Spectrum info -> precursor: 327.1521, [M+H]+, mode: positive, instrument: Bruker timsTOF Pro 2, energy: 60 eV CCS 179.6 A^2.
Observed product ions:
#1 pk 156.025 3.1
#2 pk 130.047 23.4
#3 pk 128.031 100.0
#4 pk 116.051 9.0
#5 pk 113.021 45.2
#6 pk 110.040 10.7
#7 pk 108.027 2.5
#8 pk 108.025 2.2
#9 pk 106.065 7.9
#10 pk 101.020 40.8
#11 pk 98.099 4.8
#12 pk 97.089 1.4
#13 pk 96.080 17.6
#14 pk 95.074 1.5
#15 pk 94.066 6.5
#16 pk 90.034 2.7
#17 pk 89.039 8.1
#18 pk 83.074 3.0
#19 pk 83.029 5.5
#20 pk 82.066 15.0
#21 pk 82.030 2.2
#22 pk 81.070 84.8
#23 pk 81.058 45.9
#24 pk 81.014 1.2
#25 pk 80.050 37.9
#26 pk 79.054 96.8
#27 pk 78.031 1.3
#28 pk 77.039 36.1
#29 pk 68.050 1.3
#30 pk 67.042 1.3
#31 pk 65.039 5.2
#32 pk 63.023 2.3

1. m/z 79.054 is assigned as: C6H7+
2. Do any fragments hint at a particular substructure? 77.039 = phenyl
3. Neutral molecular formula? C16H20F2N2O3
4. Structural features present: amide; benzene ring; aryl fluoride
5. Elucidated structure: CCOC1CC(NC(=O)C(=O)Nc2cc(F)cc(F)c2)C1(C)C
